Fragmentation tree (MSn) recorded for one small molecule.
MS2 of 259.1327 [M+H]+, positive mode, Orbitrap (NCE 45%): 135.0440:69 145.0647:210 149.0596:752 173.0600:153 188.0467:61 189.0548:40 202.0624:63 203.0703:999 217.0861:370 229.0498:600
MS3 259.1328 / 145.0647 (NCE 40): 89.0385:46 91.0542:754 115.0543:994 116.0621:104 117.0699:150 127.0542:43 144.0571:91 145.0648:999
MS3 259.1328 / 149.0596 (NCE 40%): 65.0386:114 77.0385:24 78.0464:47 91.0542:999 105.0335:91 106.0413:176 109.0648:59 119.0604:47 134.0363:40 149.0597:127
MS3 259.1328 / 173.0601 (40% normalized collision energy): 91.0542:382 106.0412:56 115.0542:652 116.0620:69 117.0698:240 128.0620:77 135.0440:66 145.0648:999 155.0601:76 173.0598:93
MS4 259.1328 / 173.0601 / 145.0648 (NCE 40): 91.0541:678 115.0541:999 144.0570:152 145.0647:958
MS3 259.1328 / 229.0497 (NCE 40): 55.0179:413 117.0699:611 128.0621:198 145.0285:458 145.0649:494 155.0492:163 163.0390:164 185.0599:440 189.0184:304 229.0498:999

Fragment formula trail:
C16H19O3+, minus C6H10O2 gives C10H9O+
C16H19O3+, minus C7H10O gives C9H9O2+
C16H19O3+, minus C5H10O gives C11H9O2+, minus CO gives C10H9O+
FORMULA: C16H18O3
SMILES: C=CC(C)(C)c1c(OC)oc2cccc(C)c2c1=O
